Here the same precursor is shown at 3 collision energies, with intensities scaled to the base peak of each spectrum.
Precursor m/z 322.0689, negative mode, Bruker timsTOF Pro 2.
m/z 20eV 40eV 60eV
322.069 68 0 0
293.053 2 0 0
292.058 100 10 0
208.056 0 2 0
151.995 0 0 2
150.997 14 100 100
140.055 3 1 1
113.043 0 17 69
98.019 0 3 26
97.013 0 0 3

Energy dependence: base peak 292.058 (C13H14N3OS2-) at low CE -> 150.997 (C6H3N2OS-) at high CE.
Identify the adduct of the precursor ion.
[M-H]-
Top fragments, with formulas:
292.058 C13H14N3OS2-; 150.997 C6H3N2OS-
Give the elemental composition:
C14H17N3O2S2
Identify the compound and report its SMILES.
CC(C)(C)c1ncsc1C(=O)Nc1nc2c(s1)COCC2
